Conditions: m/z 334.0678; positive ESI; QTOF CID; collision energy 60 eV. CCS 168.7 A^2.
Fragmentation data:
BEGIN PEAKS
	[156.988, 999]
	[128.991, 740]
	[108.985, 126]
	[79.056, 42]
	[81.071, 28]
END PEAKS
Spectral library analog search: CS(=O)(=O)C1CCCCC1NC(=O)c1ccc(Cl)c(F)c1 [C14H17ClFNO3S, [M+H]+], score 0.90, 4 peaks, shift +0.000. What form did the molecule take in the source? [M+H]+. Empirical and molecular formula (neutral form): C14H17ClFNO3S. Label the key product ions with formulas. 128.991 C6H3ClF+; 108.985 C6H2Cl+. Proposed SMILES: CS(=O)(=O)C1CCCC(NC(=O)c2ccc(F)cc2Cl)C1.
